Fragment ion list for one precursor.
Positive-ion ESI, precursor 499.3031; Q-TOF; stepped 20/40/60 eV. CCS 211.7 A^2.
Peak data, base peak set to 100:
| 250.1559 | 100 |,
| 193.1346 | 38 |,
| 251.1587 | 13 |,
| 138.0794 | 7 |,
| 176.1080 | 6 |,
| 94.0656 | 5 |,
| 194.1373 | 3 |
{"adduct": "[2M+H]+", "formula": "C13H19N3O2", "smiles": "Cn1ccc(CNC2C(=O)NCC2(C)C)cc1=O"}
